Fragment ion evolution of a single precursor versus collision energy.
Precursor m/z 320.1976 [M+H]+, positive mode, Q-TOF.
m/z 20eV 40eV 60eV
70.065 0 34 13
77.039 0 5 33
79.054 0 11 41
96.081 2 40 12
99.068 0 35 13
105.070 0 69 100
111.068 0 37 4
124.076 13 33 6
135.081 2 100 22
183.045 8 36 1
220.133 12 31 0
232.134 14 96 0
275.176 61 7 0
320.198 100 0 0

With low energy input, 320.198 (C17H26N3O3+) is the prominent product ion; with high energy input, 105.070 (C8H9+) is.
1. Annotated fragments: 275.176 C16H23N2O2+; 232.134 C14H18NO2+; 220.133 C13H18NO2+; 135.081 C9H11O+; 124.076 C7H10NO+; 111.068 C6H9NO+; 105.070 C8H9+; 99.068 C5H9NO+
2. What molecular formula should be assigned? C17H25N3O3
3. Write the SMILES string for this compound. Cc1cc(C)cc(OCC(=O)N2CCCN(CC(N)=O)CC2)c1
